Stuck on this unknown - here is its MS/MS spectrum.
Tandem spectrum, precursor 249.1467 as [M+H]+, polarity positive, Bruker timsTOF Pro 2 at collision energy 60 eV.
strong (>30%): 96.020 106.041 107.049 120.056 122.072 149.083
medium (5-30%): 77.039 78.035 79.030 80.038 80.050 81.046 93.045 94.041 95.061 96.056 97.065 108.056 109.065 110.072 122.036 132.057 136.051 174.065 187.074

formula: C11H16N6O
smiles: CC(C)CCc1cc(NC(=O)c2c[nH]nn2)[nH]n1
